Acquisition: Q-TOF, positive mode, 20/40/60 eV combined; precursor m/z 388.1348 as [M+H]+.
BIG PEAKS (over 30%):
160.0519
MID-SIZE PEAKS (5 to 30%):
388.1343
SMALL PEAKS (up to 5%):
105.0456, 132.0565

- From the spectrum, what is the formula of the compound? C19H19ClFN5O
- Rings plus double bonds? 12
- Translate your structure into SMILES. Cc1ccn2ncc(C(=O)N3CCN(Cc4c(F)cccc4Cl)CC3)c2n1
- Chemical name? 1-[(2-chloro-6-fluorophenyl)methyl]-4-{5-methylpyrazolo[1,5-a]pyrimidine-3-carbonyl}piperazine
